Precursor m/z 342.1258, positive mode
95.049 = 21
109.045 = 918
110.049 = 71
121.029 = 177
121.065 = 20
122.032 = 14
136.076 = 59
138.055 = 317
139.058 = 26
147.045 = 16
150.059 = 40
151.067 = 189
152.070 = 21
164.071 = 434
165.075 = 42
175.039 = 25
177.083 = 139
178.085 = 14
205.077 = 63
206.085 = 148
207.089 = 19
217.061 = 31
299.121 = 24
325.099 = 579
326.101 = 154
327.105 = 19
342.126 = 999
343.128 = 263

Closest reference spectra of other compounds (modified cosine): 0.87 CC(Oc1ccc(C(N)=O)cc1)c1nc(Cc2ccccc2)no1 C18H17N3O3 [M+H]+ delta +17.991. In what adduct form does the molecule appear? [M+H]+. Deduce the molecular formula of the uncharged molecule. C18H16FN3O3. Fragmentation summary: 325.099 C18H14FN2O3+, 164.071 C9H10NO2+, 151.067 C8H8FN2+, 138.055 C7H8NO2+, 109.045 C7H6F+. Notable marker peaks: 109.045 = fluorobenzyl. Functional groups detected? amide; benzene ring; aryl fluoride. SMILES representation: CC(Oc1ccc(C(N)=O)cc1)c1nc(Cc2ccc(F)cc2)no1. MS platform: Bruker timsTOF Pro 2. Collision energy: 20 eV. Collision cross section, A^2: 171.9.
